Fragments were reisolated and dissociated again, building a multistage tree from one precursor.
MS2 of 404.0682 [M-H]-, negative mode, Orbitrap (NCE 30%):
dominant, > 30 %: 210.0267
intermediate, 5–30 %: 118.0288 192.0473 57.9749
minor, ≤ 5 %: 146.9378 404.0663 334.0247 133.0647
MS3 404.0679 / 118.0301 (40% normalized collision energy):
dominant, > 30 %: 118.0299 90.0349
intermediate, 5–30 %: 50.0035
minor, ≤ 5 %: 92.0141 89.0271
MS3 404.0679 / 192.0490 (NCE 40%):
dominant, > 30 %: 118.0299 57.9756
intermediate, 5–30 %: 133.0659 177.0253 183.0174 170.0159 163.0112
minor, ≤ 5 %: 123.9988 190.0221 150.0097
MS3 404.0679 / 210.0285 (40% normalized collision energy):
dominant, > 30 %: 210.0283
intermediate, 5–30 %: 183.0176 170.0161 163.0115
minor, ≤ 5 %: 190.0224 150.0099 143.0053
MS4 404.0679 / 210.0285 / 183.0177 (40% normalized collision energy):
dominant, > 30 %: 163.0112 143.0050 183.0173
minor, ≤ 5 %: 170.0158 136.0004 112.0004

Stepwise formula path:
C19H13F3N3O2S-, minus C9H3F3N2O gives C10H10NOS-
Q: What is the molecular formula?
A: C19H14F3N3O2S
Q: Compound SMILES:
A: CC1(C)C(=O)N(c2ccc(C#N)c(C(F)(F)F)c2)C(=S)N1c1ccc(O)cc1
